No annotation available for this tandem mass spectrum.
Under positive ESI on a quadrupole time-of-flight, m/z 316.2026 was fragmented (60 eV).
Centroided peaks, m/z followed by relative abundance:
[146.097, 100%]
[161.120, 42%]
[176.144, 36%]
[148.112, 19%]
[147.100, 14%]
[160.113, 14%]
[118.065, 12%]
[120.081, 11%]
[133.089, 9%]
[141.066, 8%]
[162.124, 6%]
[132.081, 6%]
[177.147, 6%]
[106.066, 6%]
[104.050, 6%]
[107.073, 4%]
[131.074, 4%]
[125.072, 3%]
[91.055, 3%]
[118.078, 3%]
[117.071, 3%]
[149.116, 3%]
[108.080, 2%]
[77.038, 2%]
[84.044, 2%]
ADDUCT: [M+H]+
FORMULA: C18H25N3O2
GROUPS: aniline nitrogen, benzene ring, pyrimidine
NAME: 6-{[(4-tert-butylphenyl)(methyl)amino]methyl}-1,3-dimethyl-1,2,3,4-tetrahydropyrimidine-2,4-dione
SMILES: CN(Cc1cc(=O)n(C)c(=O)n1C)c1ccc(C(C)(C)C)cc1
